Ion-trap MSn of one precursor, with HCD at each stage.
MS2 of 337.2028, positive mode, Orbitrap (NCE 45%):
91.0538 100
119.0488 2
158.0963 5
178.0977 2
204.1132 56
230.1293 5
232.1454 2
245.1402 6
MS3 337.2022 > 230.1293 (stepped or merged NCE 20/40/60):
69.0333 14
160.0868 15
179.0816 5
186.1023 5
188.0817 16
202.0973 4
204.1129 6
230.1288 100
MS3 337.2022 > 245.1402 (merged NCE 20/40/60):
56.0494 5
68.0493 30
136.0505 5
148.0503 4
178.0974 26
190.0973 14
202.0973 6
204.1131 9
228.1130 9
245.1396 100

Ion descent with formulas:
C20H25N4O+ -(C7H9N)-> C13H16N3O+
C20H25N4O+ -(C7H8)-> C13H17N4O+
Adduct	[M+H]+
Formula	C20H24N4O
Smiles	CC1CC(=O)c2cnc(N3CCN(Cc4ccccc4)CC3)nc2C1
